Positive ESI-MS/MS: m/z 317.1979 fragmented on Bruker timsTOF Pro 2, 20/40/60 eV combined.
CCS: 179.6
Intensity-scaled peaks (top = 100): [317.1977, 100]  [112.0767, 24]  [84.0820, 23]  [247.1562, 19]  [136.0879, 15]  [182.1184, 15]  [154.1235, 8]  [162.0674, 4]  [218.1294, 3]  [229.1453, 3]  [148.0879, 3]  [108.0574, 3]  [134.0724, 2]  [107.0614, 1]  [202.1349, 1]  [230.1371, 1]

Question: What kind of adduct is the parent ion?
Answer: [M+H]+
Question: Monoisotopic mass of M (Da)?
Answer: 316.1899
Question: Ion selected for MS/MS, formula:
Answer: C17H25N4O2+
Question: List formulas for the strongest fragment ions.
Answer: 247.1562 C13H19N4O+; 182.1184 C10H16NO2+; 136.0879 C7H10N3+; 112.0767 C6H10NO+; 84.0820 C5H10N+
Question: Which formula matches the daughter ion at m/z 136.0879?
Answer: C7H10N3+
Question: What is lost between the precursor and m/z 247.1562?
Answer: C4H6O
Question: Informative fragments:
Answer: 84.0820 = tetrahydropyridinium (piperidine type)
Question: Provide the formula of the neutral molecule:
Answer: C17H24N4O2
Question: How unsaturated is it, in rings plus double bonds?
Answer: 8
Question: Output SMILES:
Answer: CCCC(=O)N1CCCC(C(=O)Nc2cnc(C3CC3)nc2)C1
